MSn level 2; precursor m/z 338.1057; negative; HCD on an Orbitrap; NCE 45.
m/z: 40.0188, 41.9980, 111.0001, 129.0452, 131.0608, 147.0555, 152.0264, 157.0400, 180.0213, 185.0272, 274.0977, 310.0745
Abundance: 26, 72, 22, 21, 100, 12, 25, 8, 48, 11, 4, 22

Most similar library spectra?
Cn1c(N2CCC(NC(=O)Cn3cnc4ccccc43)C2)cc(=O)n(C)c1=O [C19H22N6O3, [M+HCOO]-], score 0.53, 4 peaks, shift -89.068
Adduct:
[M-H]-
Identify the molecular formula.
C19H18ClN3O
Fragment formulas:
180.0213 C9H7ClNO-, 152.0264 C8H7ClN-, 131.0608 C8H7N2-, 41.9980 CNO-, 40.0188 C2H2N-
SMILES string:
O=C(Cc1c[nH]c2ncccc12)NC1(c2ccc(Cl)cc2)CCC1
